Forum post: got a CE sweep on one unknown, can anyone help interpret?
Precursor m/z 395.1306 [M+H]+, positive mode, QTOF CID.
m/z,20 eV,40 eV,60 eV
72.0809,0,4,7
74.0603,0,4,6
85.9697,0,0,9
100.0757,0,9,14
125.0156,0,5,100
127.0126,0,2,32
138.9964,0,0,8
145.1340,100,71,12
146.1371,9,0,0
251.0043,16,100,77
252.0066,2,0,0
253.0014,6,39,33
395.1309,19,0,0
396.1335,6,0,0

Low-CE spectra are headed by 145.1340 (C7H17N2O+); high-CE spectra are headed by 125.0156 (C7H6Cl+).
Q: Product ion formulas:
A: 251.0043 C11H8ClN2OS+; 145.1340 C7H17N2O+; 125.0156 C7H6Cl+; 100.0757 C5H10NO+
Q: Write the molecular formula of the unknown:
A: C18H23ClN4O2S
Q: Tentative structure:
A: CN(C)CC1CN(C(=O)Nc2ncc(Cc3ccccc3Cl)s2)CCO1
